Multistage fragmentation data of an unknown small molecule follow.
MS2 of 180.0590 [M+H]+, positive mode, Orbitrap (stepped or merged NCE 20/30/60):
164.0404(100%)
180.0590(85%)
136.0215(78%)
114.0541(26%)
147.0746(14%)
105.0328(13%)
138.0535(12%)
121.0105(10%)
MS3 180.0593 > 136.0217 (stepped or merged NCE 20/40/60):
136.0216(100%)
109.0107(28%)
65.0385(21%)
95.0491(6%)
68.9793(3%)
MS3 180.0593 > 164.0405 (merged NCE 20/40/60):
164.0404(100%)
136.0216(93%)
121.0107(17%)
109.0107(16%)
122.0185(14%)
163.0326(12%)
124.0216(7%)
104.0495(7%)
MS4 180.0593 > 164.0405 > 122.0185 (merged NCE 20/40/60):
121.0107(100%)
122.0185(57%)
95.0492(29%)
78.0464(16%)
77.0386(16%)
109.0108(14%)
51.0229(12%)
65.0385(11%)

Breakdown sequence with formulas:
C8H10N3S+ -(CH4N2)-> C7H6NS+
C8H10N3S+ -(H2N)-> C8H8N2S+ -(CH2N2)-> C7H6S+
1. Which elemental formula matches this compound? C8H9N3S
2. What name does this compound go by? Besthorn's hydrazone
3. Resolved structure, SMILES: Cn1c(=NN)sc2ccccc21
